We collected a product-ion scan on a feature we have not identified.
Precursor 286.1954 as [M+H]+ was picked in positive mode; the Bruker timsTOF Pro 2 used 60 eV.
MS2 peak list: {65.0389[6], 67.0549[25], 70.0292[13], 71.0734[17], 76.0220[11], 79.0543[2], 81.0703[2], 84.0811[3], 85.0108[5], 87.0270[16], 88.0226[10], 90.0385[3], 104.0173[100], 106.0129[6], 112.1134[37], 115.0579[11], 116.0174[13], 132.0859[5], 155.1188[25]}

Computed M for [M+H]+: 286.1954 - 1.0073 = 285.1881
How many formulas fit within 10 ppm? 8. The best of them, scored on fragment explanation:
C14H27N3OS +2.2 ppm, 98%
C16H28ClNO +7.6 ppm, 34%
C7H24FN9S +7.7 ppm, 78%
C16H25F2NO -8.1 ppm, 34%
C15H28NO2P +8.3 ppm, 34%
C14H27N3OS explains m/z 116.0174 as C4H6NOS+, a fragment for which C7H24FN9S has no subformula.
C14H27N3OS is favoured by the fragmentation data (+2.2 ppm; RDBE 3).
Peak-by-peak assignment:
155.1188 C8H15N2O+, loss of C6H13NS
116.0174 C4H6NOS+, loss of C10H22N2
115.0579 C6H11S+, loss of C8H17N3O
112.1134 C7H14N+, loss of C7H14N2OS
104.0173 C3H6NOS+, loss of C11H22N2
87.0270 C4H7S+, loss of C10H21N3O
71.0734 C4H9N+, loss of C10H19N2OS
70.0292 C3H4NO+, loss of C11H24N2S
67.0549 C5H7+, loss of C9H21N3OS
Here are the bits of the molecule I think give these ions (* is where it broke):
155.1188 *C(=O)NC1CCC(N(C)C)C1
115.0579 *CCSCCC(*)C
112.1134 *C1CCC(N(C)C)C1
67.0549 *C1CCC(*)C1
Our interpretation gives N-[3-(dimethylamino)cyclopentyl]-5-methyl-1,4-thiazepane-4-carboxamide (C14H27N3OS): CC1CCSCCN1C(=O)NC1CCC(N(C)C)C1
